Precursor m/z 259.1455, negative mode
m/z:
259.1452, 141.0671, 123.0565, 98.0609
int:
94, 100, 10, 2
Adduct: [M-H]-
Formula: C15H20N2O2
Fragments: 141.0671 C6H9N2O2-; 123.0565 C6H7N2O-
Smiles: CC(CNC(=O)C1CCCC(=O)N1)c1ccccc1
Instrument: Bruker timsTOF Pro 2
Collision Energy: stepped 20/40/60 eV
Ccs: 167.7
